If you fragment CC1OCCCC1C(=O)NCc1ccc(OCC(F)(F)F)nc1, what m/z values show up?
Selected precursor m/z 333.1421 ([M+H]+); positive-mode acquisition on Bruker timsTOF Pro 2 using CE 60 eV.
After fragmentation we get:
  mz: 190.0480; height: 100
  mz: 162.0533; height: 97
  mz: 142.0467; height: 34
  mz: 123.0559; height: 24
  mz: 110.0219; height: 48
  mz: 108.0452; height: 43
  mz: 93.0577; height: 38
  mz: 80.0497; height: 19
CCS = 178.4
